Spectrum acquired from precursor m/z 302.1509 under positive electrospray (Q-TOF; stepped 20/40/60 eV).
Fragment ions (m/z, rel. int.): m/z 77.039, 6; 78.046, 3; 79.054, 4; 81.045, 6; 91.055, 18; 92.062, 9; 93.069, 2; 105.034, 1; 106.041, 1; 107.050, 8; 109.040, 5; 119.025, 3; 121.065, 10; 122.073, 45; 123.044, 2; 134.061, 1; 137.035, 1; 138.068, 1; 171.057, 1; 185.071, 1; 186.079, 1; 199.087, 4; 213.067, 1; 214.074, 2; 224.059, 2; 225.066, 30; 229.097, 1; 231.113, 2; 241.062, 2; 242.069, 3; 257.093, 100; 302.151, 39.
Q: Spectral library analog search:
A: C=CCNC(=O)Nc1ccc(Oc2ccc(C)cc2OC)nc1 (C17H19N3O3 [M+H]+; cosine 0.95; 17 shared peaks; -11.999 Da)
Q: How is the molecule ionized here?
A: [M+H]+
Q: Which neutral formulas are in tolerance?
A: C10H25Cl2N5O (0.0 ppm), C16H19N3O3 (+3.3 ppm), C11H20ClN7O (+6.1 ppm); 30 CHNOPSFCl formulas within 10 ppm
Q: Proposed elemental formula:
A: C16H19N3O3
Q: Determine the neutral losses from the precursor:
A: C2H7N (dimethylamine or ethylamine) to 257.093
Q: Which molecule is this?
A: 3-ethyl-1-[6-(2-methoxy-4-methylphenoxy)pyridin-3-yl]urea
Q: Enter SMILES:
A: CCNC(=O)Nc1ccc(Oc2ccc(C)cc2OC)nc1
